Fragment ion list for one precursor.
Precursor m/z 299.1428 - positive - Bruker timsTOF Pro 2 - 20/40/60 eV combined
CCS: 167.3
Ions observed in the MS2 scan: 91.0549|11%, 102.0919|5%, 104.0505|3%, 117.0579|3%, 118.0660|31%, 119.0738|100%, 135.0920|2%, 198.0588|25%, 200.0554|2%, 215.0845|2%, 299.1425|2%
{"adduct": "[M+H]+", "formula": "C14H22N2O3S", "smiles": "c1cccc(NS(C)(=O)=O)c1C(C)NC(=O)C(C)CC"}
